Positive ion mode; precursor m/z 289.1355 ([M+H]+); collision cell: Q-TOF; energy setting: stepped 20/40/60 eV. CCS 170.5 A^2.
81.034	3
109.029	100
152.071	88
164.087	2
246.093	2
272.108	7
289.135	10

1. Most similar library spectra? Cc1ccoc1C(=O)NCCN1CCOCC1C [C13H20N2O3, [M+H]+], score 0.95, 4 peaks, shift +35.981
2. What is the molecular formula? C16H17FN2O2
3. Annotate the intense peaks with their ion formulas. 272.108 C16H15FNO2+; 152.071 C8H10NO2+; 109.029 C6H5O2+
4. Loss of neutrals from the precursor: H3N (ammonia) to 272.108
5. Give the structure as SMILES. C1(c2cccc(F)c2)CN(C(=O)c2occc2C)CCN1
